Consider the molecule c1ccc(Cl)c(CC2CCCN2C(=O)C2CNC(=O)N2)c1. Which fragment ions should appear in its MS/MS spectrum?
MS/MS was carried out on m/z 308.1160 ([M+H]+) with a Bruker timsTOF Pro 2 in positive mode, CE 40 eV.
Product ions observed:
* peak(125.0158, 100.0) "C7H6Cl+"
* peak(85.0398, 99.7) "C3H5N2O+"
* peak(196.0889, 46.6) "C11H15ClN+"
* peak(144.0933, 15.0) "C11H12+"
* peak(151.0321, 14.3) "C9H8Cl+"
* peak(179.0626, 11.3) "C11H12Cl+"
* peak(101.0350, 10.6) "C3H5N2O2+"
* peak(206.0737, 9.5) "C12H13ClN+"
* peak(113.0350, 8.1) "C4H5N2O2+"
CCS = 166.3
